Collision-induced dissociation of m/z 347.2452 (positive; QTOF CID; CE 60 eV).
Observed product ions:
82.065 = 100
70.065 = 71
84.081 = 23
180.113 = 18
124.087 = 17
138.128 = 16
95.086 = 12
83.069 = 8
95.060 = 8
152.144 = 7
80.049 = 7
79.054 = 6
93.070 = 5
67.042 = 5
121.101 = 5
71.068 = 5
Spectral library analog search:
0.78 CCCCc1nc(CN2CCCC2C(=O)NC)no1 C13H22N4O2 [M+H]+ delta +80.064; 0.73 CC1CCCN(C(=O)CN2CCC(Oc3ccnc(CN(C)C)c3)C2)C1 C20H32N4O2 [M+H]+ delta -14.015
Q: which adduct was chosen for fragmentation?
[M+H]+
Neutral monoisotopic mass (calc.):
346.2369
Which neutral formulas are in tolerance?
C12H30N10S (+1.0 ppm), C17H35N2O3P (-1.8 ppm), C19H30N4O2 (+3.0 ppm); 15 CHNOPSFCl formulas within 10 ppm
Which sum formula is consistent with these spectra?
C19H30N4O2
What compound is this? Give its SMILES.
C(C(=O)N1CCCC2CCCCC21)N1CCCC1c1noc(CC)n1
